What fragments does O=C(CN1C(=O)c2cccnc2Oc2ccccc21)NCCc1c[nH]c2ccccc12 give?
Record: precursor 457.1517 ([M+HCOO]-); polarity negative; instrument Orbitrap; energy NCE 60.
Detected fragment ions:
# > 30 %
233.0711 / 165.0661 / 161.0348 / 148.0397 / 133.0401 / 120.0448 / 107.0370 / 44.9977
